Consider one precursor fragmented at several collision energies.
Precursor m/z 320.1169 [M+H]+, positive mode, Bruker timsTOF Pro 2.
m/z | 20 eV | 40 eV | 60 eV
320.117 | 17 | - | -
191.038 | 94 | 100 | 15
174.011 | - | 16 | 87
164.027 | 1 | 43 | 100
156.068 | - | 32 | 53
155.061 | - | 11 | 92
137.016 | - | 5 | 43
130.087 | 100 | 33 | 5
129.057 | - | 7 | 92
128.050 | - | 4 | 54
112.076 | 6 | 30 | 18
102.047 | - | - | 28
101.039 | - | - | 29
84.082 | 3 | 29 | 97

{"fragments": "191.038 C10H8ClN2+, 174.011 C10H5ClN+, 156.068 C10H8N2+, 155.061 C10H7N2+, 130.087 C6H12NO2+, 128.050 C9H6N+, 112.076 C6H10NO+, 84.082 C5H10N+", "formula": "C16H18ClN3O2", "smiles": "CC1(C(=O)O)CCN(Cc2c[nH]nc2-c2cccc(Cl)c2)C1"}
